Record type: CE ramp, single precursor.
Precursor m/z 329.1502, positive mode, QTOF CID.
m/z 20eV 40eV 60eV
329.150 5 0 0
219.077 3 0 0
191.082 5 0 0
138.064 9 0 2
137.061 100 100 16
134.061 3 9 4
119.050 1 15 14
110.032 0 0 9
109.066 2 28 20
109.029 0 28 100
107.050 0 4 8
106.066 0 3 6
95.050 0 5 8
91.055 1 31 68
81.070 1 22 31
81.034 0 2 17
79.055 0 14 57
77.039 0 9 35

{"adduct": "[M+H]+", "formula": "C18H20N2O4", "smiles": "CNC(=O)C1CN(C(=O)c2occc2C(C)C)c2ccccc2O1"}
